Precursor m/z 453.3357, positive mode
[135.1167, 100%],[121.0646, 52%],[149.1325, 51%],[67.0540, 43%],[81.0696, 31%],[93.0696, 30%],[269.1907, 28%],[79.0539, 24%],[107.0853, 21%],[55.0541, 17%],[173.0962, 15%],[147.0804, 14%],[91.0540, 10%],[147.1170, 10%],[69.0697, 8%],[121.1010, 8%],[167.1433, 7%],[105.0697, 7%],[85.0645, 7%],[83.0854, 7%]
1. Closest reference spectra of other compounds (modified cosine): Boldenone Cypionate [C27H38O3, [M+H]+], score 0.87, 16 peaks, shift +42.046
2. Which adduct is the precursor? [M+H]+
3. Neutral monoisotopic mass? 452.3290
4. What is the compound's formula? C30H44O3
5. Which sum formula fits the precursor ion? C30H45O3+
6. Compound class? Lipids and lipid-like molecules > Steroids and steroid derivatives > Steroid esters
7. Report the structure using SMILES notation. C=CCCCCCCCCC(=O)OC1CCC2C3CCC4=CC(=O)C=CC4(C)C3CCC12C
8. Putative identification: Boldenone undecylenate
9. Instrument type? Orbitrap ID-X
10. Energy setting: NCE 20/30/60 merged
